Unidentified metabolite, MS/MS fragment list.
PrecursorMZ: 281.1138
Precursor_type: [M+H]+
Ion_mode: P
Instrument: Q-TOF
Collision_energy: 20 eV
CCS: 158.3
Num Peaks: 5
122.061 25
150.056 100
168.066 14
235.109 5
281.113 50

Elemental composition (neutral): C13H16N2O5. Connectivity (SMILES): CCOc1cccnc1C(=O)N1CCOC(C(=O)O)C1.
